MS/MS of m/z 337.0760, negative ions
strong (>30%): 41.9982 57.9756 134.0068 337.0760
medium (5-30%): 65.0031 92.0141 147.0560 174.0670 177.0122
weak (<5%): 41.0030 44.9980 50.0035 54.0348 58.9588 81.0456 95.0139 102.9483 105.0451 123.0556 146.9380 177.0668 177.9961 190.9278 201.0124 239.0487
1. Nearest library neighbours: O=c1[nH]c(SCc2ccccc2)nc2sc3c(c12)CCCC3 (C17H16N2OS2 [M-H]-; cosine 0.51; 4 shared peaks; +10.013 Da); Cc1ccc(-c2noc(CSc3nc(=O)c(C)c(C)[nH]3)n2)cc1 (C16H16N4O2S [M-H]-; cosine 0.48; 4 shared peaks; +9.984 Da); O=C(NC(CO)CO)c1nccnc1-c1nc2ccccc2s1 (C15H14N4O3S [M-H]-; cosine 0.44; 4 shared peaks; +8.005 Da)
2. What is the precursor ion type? [M-H]-
3. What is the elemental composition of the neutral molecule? C17H14N4O2S
4. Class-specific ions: 41.9982 = cyanate
5. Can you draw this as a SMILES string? Cn1nccc1-c1ccc(CNC(=O)c2ccc3ncsc3c2)o1
6. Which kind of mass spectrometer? Orbitrap ID-X, MSn scans merged into one pseudo-MS2
7. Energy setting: NCE 20/40/45/60 merged
